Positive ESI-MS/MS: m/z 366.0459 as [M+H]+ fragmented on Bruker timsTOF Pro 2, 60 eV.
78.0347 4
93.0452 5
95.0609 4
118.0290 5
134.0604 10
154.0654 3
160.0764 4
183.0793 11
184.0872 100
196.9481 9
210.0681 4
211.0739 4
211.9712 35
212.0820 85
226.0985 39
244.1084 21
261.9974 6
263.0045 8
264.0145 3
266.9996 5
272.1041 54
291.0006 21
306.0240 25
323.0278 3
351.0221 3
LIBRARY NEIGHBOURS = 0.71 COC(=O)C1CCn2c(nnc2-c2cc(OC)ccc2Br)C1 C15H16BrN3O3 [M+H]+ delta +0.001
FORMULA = C15H16BrN3O3
SMILES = COC(=O)C1CCn2c(nnc2-c2ccc(OC)c(Br)c2)C1
